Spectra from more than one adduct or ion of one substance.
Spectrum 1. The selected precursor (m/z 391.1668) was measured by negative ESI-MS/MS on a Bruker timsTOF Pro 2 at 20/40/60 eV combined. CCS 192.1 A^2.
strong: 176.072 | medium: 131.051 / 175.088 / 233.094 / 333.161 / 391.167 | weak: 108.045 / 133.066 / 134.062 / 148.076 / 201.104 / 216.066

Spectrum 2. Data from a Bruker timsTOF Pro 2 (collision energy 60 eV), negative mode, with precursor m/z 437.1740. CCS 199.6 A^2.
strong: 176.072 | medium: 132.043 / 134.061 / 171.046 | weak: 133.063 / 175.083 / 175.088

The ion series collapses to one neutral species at 392.1741 from 391.1668 as [M-H]-; 392.1758 from 437.1740 as [M+HCOO]-.
FORMULA	C23H24N2O4
FRAGMENTS	from the [M-H]- precursor, 333.161 C21H21N2O2-; 233.094 C12H13N2O3-; 176.072 C10H10NO2-; 175.088 C10H11N2O-; 131.051 C9H7O-
SMILES	Cc1c(C(C)NC(=O)COc2cccc(N3CCCC3=O)c2)oc2ccccc12
